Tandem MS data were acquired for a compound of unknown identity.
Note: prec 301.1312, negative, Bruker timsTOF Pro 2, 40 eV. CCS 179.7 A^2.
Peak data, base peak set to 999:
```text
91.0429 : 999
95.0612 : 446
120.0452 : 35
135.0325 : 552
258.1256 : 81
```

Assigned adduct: [M-H]-. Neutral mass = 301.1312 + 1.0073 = 302.1385 Da.
The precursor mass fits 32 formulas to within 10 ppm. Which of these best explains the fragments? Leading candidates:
C12H19FN4O4 -1.8 ppm, 100%
C15H18N4O3 +1.9 ppm, 100%
C13H23N2O4P -3.5 ppm, 100%
C14H23ClN2O3 -4.1 ppm, 100%
C10H19ClN8O +4.8 ppm, 100%
Fragment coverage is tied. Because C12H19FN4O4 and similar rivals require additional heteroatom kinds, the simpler C15H18N4O3 is chosen (+1.9 ppm; RDBE 9).
Reading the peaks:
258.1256 C14H16N3O2-, loss of isocyanic acid (CHNO)
120.0452 C7H6NO-, loss of C8H11N3O2
95.0612 C5H7N2-, loss of C10H10N2O3
91.0429 C6H5N-, loss of C9H12N3O3
Q: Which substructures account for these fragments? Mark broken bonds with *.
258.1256 *Nc1ccc(C(=O)OCCn2nc(C)cc2C)cc1
95.0612 *n1nc(C)cc1C
91.0429 *Nc1ccc(*)cc1
Solution: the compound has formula C15H18N4O3 and SMILES Cc1cc(C)n(CCOC(=O)c2ccc(NC(N)=O)cc2)n1.
